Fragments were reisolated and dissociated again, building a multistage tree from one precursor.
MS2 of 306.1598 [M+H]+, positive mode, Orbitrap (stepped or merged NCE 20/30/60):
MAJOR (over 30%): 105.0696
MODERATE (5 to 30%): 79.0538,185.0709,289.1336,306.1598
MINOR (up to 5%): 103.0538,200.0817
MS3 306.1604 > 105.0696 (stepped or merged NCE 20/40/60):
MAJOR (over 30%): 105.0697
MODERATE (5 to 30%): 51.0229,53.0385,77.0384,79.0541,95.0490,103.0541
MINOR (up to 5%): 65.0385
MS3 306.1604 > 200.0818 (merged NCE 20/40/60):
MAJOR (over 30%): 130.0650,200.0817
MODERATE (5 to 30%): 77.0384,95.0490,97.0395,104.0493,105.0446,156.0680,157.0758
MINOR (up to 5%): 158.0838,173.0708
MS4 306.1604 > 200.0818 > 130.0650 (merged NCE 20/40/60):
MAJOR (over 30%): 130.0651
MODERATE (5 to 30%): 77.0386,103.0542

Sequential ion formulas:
C19H20N3O+ -(C11H11N3O)-> C8H9+
C19H20N3O+ -(C8H10)-> C11H10N3O+
- Formula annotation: C19H19N3O
- Top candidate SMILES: Cc1ccc(CNCc2cccc(Oc3ncccn3)c2)cc1
